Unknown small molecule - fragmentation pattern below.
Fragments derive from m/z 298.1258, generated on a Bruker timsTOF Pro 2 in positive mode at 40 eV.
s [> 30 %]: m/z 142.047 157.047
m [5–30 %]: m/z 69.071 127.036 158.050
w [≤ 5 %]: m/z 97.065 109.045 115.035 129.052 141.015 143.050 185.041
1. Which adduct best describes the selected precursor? [M+H]+
2. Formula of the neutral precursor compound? C15H17F2NO3
3. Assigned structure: COC(=O)C(NC(=O)C1CCCC1)c1cc(F)ccc1F
4. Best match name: methyl 2-(cyclopentylformamido)-2-(2,5-difluorophenyl)acetate
